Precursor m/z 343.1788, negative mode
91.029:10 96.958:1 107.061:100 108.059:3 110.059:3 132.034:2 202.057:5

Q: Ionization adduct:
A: [M-H]-
Q: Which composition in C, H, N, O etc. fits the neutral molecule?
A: C18H24N4O3
Q: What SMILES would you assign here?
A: Cc1cccc(NC(=O)C2CCCN(C(=O)C3CCCC(=O)N3)C2)n1
Q: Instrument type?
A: Bruker timsTOF Pro 2
Q: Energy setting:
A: 60 eV
Q: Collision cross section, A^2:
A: 196.7
